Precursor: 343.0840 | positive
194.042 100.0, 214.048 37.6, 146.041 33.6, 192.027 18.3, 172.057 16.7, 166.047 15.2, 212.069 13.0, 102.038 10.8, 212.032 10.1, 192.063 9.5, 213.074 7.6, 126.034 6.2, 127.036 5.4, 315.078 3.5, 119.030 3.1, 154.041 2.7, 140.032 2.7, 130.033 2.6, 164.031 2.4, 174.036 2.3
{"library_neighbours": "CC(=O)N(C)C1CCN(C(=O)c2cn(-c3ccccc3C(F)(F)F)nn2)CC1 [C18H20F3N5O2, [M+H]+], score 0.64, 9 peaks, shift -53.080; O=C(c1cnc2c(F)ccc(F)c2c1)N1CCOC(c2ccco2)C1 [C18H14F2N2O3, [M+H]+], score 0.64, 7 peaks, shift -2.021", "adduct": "[M+H]+", "formula": "C14H13F3N4OS", "groups": "amide, thioether, benzene ring, trifluoromethyl", "smiles": "O=C(c1cn(-c2ccccc2C(F)(F)F)nn1)N1CCSCC1", "instrument": "Bruker timsTOF Pro 2", "collision_energy": "20/40/60 eV combined", "ccs": "171.5"}
